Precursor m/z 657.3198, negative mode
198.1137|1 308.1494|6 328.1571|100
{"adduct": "[2M-H]-", "neutral_mass": "329.1639", "formula": "C16H24FNO5", "fragments": "328.1571 C16H23FNO5-; 308.1494 C16H22NO5-", "smiles": "O=C(O)C1CCC(C2CCN(C(=O)C3(F)CCOCC3)CC2)O1", "instrument": "Bruker timsTOF Pro 2", "collision_energy": "60 eV", "ccs": "267.5"}
